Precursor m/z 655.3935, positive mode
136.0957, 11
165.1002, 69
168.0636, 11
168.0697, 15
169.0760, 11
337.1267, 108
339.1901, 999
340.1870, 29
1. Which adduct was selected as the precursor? [2M+Na]+
2. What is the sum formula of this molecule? C16H24N6O
3. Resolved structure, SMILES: c1ccc(C)c(-n2nnnc2CNCC2CN(C)CCO2)c1C
4. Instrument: Bruker timsTOF Pro 2
5. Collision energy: stepped 20/40/60 eV
6. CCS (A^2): 257.1
